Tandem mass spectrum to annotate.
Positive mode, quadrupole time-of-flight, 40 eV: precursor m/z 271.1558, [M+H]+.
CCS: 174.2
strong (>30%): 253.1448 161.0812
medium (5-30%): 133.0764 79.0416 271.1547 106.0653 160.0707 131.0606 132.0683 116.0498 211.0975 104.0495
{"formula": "C15H18N4O", "smiles": "O=C(CC1CCCC1)Nc1cc(-c2ccncc2)n[nH]1"}
